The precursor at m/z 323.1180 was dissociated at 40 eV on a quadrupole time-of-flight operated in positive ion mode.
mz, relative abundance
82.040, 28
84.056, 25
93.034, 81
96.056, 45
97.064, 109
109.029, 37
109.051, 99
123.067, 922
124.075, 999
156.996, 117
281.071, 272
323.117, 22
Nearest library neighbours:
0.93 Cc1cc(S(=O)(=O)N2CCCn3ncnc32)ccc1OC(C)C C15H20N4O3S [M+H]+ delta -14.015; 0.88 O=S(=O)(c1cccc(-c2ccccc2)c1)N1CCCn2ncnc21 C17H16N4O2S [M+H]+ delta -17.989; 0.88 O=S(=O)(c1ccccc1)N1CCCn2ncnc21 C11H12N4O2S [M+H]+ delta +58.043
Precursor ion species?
[M+H]+
Monoisotopic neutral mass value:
322.1100
Possible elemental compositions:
C14H18N4O3S (+2.4 ppm), C11H16F2N4O5 (+5.7 ppm), C7H18F3N6O3P (-7.1 ppm), C8H18ClF3N6O2 (-7.6 ppm), C15H19N2O4P (+7.7 ppm); 62 CHNOPSFCl formulas within 10 ppm
What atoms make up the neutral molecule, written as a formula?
C14H18N4O3S
Precursor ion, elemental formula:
C14H19N4O3S+
Major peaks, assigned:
281.071 C11H13N4O3S+; 156.996 C6H5O3S+; 123.067 C5H7N4+; 109.051 C4H5N4+; 96.056 C4H6N3+; 93.034 C6H5O+
Best-matching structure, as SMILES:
c12ncnn1CCCN2S(=O)(=O)c1ccc(OC(C)C)cc1
Give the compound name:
4-[4-(propan-2-yloxy)benzenesulfonyl]-4H,5H,6H,7H-[1,2,4]triazolo[1,5-a]pyrimidine
